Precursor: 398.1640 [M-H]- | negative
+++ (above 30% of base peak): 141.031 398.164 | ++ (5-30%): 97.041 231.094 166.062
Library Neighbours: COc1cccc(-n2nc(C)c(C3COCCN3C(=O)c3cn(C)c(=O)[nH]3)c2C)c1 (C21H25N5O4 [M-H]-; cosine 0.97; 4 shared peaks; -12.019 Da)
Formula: C20H22FN5O3
Precursor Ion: C20H21FN5O3-
Smiles: Cc1nn(-c2ccccc2F)c(C)c1C1COCCN1C(=O)c1cn(C)c(=O)[nH]1
Instrument: Bruker timsTOF Pro 2
Collision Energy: 20 eV
Ccs: 197.8
